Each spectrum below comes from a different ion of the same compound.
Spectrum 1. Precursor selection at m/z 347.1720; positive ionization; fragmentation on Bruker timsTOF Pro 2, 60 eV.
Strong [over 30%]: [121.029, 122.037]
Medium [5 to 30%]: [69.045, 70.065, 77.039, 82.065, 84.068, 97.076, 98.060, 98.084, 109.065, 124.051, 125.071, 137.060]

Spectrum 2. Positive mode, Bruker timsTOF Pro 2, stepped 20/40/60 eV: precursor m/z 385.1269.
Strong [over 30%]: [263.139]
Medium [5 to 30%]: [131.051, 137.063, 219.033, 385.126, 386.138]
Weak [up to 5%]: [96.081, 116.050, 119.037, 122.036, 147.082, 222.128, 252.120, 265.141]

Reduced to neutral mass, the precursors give 346.1647 from 347.1720 as [M+H]+; 346.1637 from 385.1269 as [M+K]+.
{"formula": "C17H22N4O4", "fragments": "from the [M+K]+ precursor, 263.139 C14H19N2O3+, 122.036 C5H4N3O+, 116.050 C8H6N+, 96.081 C6H10N+", "smiles": "COc1ccccc1OCC(=O)N1CCN(Cc2noc(C)n2)CC1"}
